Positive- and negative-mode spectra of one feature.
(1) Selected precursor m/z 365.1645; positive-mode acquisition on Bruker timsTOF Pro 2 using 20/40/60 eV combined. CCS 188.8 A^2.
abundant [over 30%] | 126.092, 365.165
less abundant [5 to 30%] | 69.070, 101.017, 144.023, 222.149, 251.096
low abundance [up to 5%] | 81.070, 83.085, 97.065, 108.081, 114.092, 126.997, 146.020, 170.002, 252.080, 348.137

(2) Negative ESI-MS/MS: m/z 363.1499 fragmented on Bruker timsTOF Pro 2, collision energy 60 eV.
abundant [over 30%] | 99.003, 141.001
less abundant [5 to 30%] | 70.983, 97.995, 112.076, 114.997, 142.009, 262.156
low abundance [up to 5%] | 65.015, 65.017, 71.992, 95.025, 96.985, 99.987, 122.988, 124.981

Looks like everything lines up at 364.1572 from 365.1645 as [M+H]+, 364.1572 from 363.1499 as [M-H]- neutral.
{"formula": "C17H24N4O3S", "fragments": "from the [M+H]+ precursor, 251.096 C11H15N4OS+; 222.149 C13H20NO2+; 144.023 C4H6N3OS+; 126.092 C7H12NO+; 69.070 C5H9+", "smiles": "NC(=O)c1cnc(NC(=O)C2CCC(NC(=O)C3CCCC3)CC2)s1", "name": "2-(4-cyclopentaneamidocyclohexaneamido)-1,3-thiazole-5-carboxamide"}
